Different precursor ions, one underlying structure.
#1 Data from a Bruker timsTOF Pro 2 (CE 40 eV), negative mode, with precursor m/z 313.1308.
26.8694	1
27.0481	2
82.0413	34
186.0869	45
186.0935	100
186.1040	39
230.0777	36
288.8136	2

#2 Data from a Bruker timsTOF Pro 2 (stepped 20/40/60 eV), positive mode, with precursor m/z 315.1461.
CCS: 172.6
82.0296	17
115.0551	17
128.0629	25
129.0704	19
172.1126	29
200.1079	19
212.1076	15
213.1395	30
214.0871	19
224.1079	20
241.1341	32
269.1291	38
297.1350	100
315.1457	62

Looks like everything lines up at 314.1381 from 313.1308 as [M-H]-; 314.1388 from 315.1461 as [M+H]+ neutral.
Molecular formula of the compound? C16H18N4O3. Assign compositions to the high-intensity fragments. from the [M-H]- precursor, 186.0935 C12H12NO-, 82.0413 C3H4N3-. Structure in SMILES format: Cn1nncc1C(=O)NCC1CCCc2ccc(C(=O)O)cc21.
